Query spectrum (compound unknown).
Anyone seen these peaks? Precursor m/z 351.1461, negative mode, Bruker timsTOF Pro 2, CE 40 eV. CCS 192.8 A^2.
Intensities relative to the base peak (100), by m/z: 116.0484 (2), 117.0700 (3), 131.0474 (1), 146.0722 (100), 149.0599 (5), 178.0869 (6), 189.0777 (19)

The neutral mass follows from [M-H]- as 351.1461 + 1.0073 = 352.1534 Da.
57 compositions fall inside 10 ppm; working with C19H20N4O3 (-0.5 ppm; RDBE 12).
MS2 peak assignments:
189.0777 C9H9N4O-, loss of C10H10O2
178.0869 C10H12NO2-, loss of C9H7N3O
149.0599 C9H9O2-, loss of C10H10N4O
146.0722 C8H8N3-, loss of C11H11NO3
117.0700 C9H9-, loss of C10H10N4O3
Annotated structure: 2-benzyl-3-({2,7-dimethylpyrazolo[1,5-a]pyrimidin-6-yl}formamido)propanoic acid (C19H20N4O3), c1(C)c(C(=O)NCC(Cc2ccccc2)C(=O)O)cnc2cc(C)nn12
